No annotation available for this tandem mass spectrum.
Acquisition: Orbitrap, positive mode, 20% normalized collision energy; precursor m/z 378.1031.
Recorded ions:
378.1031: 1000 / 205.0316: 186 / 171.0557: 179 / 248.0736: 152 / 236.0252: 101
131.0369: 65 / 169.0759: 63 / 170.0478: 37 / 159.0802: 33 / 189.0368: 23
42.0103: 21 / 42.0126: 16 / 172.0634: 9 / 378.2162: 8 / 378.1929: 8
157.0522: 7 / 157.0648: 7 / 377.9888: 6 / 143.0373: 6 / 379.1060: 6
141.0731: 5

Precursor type [M+H]+; M(neutral) = 378.1031 - 1.0073 = 377.0958 Da.
63 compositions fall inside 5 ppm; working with C18H20ClN3O2S (-1.7 ppm; RDBE 10).
Formulas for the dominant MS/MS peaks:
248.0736 C13H14NO2S+, loss of C5H7ClN2
236.0252 C7H11ClN3O2S+, loss of C11H10
205.0316 C11H9O2S+, loss of C7H12ClN3
170.0478 C7H9ClN3+, loss of C11H12O2S
131.0369 C5H8ClN2+, loss of C13H13NO2S
These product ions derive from Cc1ccc2cc(S(=O)(=O)NCCn3nc(C)c(Cl)c3C)ccc2c1, molecular formula C18H20ClN3O2S.
